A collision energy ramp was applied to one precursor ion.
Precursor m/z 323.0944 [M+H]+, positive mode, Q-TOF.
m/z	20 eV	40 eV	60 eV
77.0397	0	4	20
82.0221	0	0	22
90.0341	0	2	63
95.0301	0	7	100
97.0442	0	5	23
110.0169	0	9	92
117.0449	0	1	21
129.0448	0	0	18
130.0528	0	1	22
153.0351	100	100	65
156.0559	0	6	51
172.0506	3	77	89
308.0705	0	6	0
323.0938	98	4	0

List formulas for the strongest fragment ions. 130.0528 C8H6N2+; 129.0448 C8H5N2+; 97.0442 C6H6F+; 95.0301 C6H4F+; 82.0221 C5H3F+. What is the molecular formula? C17H11FN4O2. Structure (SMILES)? COc1ccc(-c2nc(-c3ccc4nccnc4c3)no2)c(F)c1.
